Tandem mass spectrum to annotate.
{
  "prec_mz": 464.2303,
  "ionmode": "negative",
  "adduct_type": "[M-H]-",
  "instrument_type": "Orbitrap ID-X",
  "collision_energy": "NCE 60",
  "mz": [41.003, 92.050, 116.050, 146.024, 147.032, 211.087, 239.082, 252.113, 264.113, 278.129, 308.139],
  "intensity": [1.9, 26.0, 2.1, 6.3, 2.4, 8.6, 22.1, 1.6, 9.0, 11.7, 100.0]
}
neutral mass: 465.2376
fragments: 308.139 C18H18N3O2-, 278.129 C17H16N3O-, 264.113 C16H14N3O-, 239.082 C14H11N2O2-, 146.024 C8H4NO2-, 92.050 C6H6N-
formula: C25H31N5O4
smiles: O=C(NCCN1CCOCC1)Nc1ccc(C(=O)C=Cc2cccc(N3CCOCC3)n2)cc1
